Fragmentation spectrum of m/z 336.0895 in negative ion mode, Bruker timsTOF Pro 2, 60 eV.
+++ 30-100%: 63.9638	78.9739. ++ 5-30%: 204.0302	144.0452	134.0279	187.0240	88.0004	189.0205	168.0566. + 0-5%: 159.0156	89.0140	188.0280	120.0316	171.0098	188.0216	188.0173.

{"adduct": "[M-H]-", "candidate_formulas": "C14H18F3NO3S (+2.5 ppm), C9H19ClF3N5OS (+5.0 ppm), C11H19N3O7S (+7.1 ppm), C11H22F3NO3S2 (-7.5 ppm), C12H17F6NOS (+9.7 ppm); 77 CHNOPSFCl formulas within 10 ppm", "formula": "C14H18F3NO3S", "fragments": "134.0279 C4H8NO2S-, 78.9739 HNO2S-, 63.9638 O2S-", "rdbe": "5", "smiles": "O=S(=O)(CC(C)(C)C(F)(F)F)NC1c2ccccc2CC1O"}
